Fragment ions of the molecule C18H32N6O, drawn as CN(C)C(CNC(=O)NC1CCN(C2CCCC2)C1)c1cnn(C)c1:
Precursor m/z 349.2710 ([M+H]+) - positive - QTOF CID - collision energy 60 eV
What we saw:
68.049 | 10 "C4H6N+",
70.065 | 100 "C4H8N+",
82.066 | 10 "C5H8N+",
83.060 | 17 "C4H7N2+",
87.090 | 12 "C4H11N2+",
95.060 | 9 "C5H7N2+",
105.045 | 11 "C6H5N2+",
110.097 | 64 "C7H12N+",
112.112 | 45 "C7H14N+",
113.071 | 43 "C5H9N2O+",
124.087 | 18 "C6H10N3+",
133.078 | 16 "C8H9N2+",
135.091 | 18 "C8H11N2+",
147.093 | 27 "C9H11N2+",
150.065 | 9 "C7H8N3O+",
165.103 | 49 "C9H13N2O+"
Ion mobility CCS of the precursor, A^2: 189.1
